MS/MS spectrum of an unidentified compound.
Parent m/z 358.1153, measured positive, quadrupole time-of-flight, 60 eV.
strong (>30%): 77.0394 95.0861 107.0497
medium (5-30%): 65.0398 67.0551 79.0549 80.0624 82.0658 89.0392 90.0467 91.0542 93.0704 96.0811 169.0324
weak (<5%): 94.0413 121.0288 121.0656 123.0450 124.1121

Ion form [M+H]+; neutral M computed as 358.1153 - 1.0073 = 357.1080.
Taking C16H23NO4S2 from the 90 candidates at 10 ppm (+3.3 ppm error, RDBE 6).
The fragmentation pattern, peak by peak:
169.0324 C8H9O2S+, loss of C8H15NO2S
95.0861 C7H11+, loss of C9H13NO4S2
93.0704 C7H9+, loss of C9H15NO4S2
91.0542 C7H7+, loss of C9H17NO4S2
90.0467 C7H6+, loss of C9H18NO4S2
82.0658 C5H8N+, loss of C11H16O4S2
79.0549 C6H7+, loss of C10H17NO4S2
77.0394 C6H5+, loss of C10H19NO4S2; phenyl
67.0551 C5H7+, loss of C11H17NO4S2
These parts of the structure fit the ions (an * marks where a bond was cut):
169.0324 *c1cc(S(C)(=O)=O)ccc1C
95.0861 *CC1CC=CCC1
93.0704 *CC1CC=CCC1
91.0542 *c1ccc(C)c(*)c1
Top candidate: N-[(cyclohex-3-en-1-yl)methyl]-5-methanesulfonyl-N,2-dimethylbenzene-1-sulfonamide, C16H23NO4S2, SMILES S(=O)(=O)(c1cc(S(C)(=O)=O)ccc1C)N(C)CC1CC=CCC1
